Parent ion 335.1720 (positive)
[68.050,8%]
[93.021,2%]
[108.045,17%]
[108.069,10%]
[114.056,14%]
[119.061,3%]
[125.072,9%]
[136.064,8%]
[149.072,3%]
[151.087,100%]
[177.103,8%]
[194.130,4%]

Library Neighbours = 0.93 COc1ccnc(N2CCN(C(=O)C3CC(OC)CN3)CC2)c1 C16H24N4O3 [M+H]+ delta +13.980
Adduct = [M+H]+
Formula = C16H22N4O4
Fragments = 151.087 C8H11N2O+, 114.056 C5H8NO2+, 108.045 C6H6NO+
Smiles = COc1ccnc(N2CCN(C(=O)C3CCC(C(=O)O)N3)CC2)c1
Instrument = Bruker timsTOF Pro 2
Collision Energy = 60 eV
Ccs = 172.5
